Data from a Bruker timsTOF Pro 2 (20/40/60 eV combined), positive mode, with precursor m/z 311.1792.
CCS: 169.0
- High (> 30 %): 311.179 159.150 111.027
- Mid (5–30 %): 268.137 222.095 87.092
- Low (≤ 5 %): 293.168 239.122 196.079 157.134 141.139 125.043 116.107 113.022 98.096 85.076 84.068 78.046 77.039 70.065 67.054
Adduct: [M+H]+
Formula: C16H26N2O2S
Fragments: 159.150 C8H19N2O+; 111.027 C6H7S+; 87.092 C4H11N2+
Name: 1-[4-(1-hydroxybutan-2-yl)piperazin-1-yl]-3-(5-methylthiophen-2-yl)propan-1-one
Smiles: CCC(CO)N1CCN(C(=O)CCc2ccc(C)s2)CC1
